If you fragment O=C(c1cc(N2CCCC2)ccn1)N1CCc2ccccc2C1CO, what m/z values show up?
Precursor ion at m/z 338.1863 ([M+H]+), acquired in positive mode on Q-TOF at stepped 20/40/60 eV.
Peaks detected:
mass/charge = 91.0551,105.0456,117.0707,119.0608,119.0865,120.0822,121.0782,127.0548,128.0630,129.0709,130.0676,146.0976,147.0928,165.1025,174.1030,175.0872,193.0981,320.1764,338.1867
Abundance = 3,3,5,4,3,6,3,3,5,9,7,12,100,2,3,4,58,24,54
label = C7H7+,C6H5N2+,C9H9+,C7H7N2+,C9H11+,C8H10N+,C7H9N2+,C10H7+,C10H8+,C10H9+,C9H8N+,C10H12N+,C9H11N2+,C9H13N2O+,C10H12N3+,C10H11N2O+,C10H13N2O2+,C20H22N3O+,C20H24N3O2+
Ion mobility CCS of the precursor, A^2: 185.7
